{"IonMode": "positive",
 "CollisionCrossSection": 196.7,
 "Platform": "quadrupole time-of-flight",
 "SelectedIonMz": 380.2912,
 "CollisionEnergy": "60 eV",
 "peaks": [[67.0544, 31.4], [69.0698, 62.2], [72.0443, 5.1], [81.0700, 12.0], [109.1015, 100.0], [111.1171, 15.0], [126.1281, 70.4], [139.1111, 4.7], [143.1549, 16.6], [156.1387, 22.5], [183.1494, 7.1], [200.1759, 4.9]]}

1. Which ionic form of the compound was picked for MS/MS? [M+H]+
2. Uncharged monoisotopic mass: 379.2835
3. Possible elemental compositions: C21H37N3O3 (+1.1 ppm), C21H37F4N (-6.0 ppm), C16H35F2N7O (-8.4 ppm), C26H37NO (-9.5 ppm); 18 CHNOPSFCl formulas within 10 ppm
4. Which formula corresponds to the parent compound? C21H37N3O3
5. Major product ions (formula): 156.1387 C9H18NO+; 126.1281 C8H16N+; 109.1015 C8H13+; 69.0698 C5H9+; 67.0544 C5H7+
6. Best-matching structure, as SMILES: CC(=O)NCC(=O)NCC1CCC(CNC(=O)C2CC(C(C)(C)C)C2)CC1
